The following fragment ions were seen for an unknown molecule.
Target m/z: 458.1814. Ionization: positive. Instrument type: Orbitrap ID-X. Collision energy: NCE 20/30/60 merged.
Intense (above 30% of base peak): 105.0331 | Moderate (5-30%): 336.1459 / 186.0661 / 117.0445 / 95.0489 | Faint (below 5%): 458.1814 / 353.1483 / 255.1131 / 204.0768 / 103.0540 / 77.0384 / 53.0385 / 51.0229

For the [M+H]+ case the neutral comes to 458.1814 - 1.0073 = 457.1741 Da.
The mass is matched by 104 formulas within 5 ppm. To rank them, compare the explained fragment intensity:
C20H24ClN9O2 -0.1 ppm, 100%
C19H24N9O3P +0.3 ppm, 100%
C17H27N7O6S -0.5 ppm, 100%
C20H23F4N5O3 +0.9 ppm, 100%
C25H23N5O4 -1.9 ppm, 100%
Parsimony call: C25H23N5O4 (-1.9 ppm, RDBE 17) beats C20H24ClN9O2, which covers the fragments equally but needs more heteroatom kinds.
Which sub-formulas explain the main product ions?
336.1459 C18H18N5O2+, loss of C7H6O2
186.0661 C10H8N3O+, loss of C15H16N2O3
117.0445 C7H5N2+, loss of C18H19N3O4
105.0331 C7H5O+, loss of C18H19N5O3; benzoyl
77.0384 C6H5+, loss of C19H19N5O4; phenyl
The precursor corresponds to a C25H23N5O4 species with structure COc1cc(NC(=O)c2nn(-c3ccccc3)nc2C)c(OC)cc1NC(=O)c1ccccc1.
